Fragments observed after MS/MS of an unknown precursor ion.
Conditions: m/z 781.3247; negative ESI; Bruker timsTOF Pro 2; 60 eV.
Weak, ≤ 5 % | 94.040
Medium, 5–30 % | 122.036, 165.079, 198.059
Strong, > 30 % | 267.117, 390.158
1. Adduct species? [2M-H]-
2. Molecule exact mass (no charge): 391.1678
3. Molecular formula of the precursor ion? C36H49N10O6S2-
4. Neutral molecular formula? C18H25N5O3S
5. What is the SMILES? CC(C)c1ccc(S(=O)(=O)N2CCN(C(=O)CCc3nnc[nH]3)CC2)cc1
